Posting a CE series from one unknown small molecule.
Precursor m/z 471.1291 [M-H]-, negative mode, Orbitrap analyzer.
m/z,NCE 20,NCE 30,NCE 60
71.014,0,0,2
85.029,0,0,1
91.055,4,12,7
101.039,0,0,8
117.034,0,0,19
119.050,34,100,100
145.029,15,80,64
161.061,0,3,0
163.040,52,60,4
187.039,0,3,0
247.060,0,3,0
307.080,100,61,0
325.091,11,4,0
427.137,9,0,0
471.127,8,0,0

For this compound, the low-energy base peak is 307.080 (C15H15O7-) and the high-energy base peak is 119.050 (C8H7O-).
Top-ranked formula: C24H24O10. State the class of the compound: Fatty acyl glycosides. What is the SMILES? O=C(C=Cc1ccc(O)cc1)OCC1OC(OC(=Cc2ccccc2)C(=O)O)C(O)C(O)C1O.
